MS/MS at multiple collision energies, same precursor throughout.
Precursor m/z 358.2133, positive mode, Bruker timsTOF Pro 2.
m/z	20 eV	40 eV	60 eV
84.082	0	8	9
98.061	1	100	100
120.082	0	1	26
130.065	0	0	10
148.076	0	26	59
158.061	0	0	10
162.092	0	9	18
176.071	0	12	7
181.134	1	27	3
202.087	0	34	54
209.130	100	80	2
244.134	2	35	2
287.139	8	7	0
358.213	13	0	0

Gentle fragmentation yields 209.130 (C11H17N2O2+) as the main ion, while stronger fragmentation makes 98.061 (C5H8NO+) the main ion.
1. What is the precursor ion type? [M+H]+
2. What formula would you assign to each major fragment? 244.134 C15H18NO2+; 209.130 C11H17N2O2+; 202.087 C12H12NO2+; 181.134 C10H17N2O+; 176.071 C10H10NO2+; 162.092 C10H12NO+; 148.076 C9H10NO+; 130.065 C9H8N+
3. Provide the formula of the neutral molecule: C20H27N3O3
4. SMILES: Cc1ccc2c(c1)OCCN2C(=O)C1CCCN(C(=O)N2CCCC2)C1
